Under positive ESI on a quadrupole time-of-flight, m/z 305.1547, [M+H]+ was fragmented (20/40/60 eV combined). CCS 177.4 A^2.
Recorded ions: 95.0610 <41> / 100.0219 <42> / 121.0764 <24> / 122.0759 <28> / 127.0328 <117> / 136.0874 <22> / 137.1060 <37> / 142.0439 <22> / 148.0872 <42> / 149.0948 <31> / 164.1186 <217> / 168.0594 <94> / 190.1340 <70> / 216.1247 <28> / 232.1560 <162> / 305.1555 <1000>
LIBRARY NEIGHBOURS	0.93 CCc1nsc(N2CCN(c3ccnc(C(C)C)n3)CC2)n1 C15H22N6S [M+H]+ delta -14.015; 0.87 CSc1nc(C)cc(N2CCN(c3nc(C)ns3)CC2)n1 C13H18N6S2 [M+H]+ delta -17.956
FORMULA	C14H20N6S
PRECURSOR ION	C14H21N6S+
RDBE	8
SMILES	Cc1nsc(N2CCN(c3ccnc(C(C)C)n3)CC2)n1
NAME	4-[4-(3-methyl-1,2,4-thiadiazol-5-yl)piperazin-1-yl]-2-(propan-2-yl)pyrimidine
